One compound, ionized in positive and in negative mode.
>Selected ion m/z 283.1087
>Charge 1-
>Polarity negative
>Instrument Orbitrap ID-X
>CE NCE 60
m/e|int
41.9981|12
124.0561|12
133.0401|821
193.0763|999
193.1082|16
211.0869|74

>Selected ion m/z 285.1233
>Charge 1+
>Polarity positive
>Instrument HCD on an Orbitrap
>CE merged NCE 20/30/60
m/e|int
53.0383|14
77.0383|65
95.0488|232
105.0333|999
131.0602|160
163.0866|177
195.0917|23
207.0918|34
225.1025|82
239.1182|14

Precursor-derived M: 284.1160 from 283.1087 as [M-H]-; 284.1160 from 285.1233 as [M+H]+.
Question: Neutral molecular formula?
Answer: C16H16N2O3
Question: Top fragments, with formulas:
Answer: from the [M-H]- precursor, 211.0869 C13H11N2O-, 193.0763 C13H9N2-, 133.0401 C7H5N2O-
Question: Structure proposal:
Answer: COCC(=O)Nc1ccccc1NC(=O)c1ccccc1
